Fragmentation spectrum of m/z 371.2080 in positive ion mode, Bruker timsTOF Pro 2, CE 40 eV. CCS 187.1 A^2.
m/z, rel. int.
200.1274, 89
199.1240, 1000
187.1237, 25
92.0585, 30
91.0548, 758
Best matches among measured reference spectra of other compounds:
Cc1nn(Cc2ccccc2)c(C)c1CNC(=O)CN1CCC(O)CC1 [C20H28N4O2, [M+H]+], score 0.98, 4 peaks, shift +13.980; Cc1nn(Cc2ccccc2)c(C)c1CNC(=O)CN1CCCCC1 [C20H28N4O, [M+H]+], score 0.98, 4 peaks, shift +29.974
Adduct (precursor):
[M+H]+
Provide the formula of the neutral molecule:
C20H26N4O3
Write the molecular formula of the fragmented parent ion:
C20H27N4O3+
MS2 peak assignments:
199.1240 C13H15N2+; 91.0548 C7H7+
Annotated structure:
CC(=O)N1CC(O)CC1C(=O)NCc1c(C)nn(Cc2ccccc2)c1C
